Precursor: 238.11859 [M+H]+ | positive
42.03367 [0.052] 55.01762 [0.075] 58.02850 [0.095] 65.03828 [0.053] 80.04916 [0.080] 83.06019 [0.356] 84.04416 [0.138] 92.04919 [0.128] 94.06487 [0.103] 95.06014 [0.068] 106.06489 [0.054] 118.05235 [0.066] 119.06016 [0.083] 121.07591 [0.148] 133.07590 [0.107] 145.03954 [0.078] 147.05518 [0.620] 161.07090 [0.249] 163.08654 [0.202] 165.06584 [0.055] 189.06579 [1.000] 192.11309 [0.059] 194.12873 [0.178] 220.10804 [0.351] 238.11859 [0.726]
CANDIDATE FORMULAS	C11H15N3O3 (-0.1 ppm), C9H17F2N3S (+0.8 ppm), C6H16ClN7O (+3.5 ppm), C8H16FN3O4 (-4.9 ppm)
FORMULA	C11H15N3O3
FRAGMENTS	220.10804 C11H14N3O2+; 194.12873 C10H16N3O+; 189.06579 C10H9N2O2+; 163.08654 C9H11N2O+; 161.07090 C9H9N2O+; 147.05518 C8H7N2O+; 121.07591 C7H9N2+; 83.06019 C4H7N2+
RDBE	6
GROUPS	carboxylic acid, lactam, pyrazole
SMILES	c1(C2C(C(=O)O)CCC(=O)N2C)ccnn1C
INSTRUMENT	Orbitrap ID-X
COLLISION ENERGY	NCE 20/30/60 merged
